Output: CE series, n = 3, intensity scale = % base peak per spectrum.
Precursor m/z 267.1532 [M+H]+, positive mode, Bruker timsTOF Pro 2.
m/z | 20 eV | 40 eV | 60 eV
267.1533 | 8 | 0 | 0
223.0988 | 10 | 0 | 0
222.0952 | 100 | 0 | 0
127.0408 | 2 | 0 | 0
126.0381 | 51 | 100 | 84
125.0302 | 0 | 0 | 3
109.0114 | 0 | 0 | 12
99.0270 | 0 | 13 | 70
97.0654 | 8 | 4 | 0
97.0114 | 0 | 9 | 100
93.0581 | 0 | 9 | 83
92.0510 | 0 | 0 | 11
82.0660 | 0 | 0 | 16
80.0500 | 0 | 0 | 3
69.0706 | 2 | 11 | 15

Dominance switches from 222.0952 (C12H16NOS+) to 97.0114 (C5H5S+) across the collision energy range.
1. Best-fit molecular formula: C14H22N2OS
2. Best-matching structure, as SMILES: CN(C)C(CNC(=O)C1CCCC1)c1ccsc1
